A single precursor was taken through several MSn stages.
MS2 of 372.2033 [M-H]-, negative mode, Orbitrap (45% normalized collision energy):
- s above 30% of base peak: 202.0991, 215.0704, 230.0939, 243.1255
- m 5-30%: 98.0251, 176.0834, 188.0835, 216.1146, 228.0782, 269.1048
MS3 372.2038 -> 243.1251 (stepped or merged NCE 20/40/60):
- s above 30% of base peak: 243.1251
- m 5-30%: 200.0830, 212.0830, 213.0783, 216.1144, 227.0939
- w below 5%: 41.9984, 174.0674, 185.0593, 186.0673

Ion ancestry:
C19H26N5O3- -(C6H11NO2)-> C13H15N4O-
{"formula": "C19H27N5O3", "smiles": "Cc1nn(C)c2[nH]c(=O)c(CCC(=O)NCC(=O)N3CCCCC3)c(C)c12"}
